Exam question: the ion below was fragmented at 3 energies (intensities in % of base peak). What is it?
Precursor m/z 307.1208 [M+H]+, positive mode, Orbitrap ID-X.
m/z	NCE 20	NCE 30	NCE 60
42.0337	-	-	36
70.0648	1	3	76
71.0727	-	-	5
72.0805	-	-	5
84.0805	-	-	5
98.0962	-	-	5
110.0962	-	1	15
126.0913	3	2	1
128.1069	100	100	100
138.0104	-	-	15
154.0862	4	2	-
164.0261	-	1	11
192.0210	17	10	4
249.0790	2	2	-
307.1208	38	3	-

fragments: 192.0210 C10H7ClNO+, 164.0261 C9H7ClN+, 128.1069 C7H14NO+, 110.0962 C7H12N+, 70.0648 C4H8N+, 42.0337 C2H4N+
formula: C16H19ClN2O2
smiles: CC1CN(Cc2cc(-c3ccc(Cl)cc3)no2)C(C)CO1
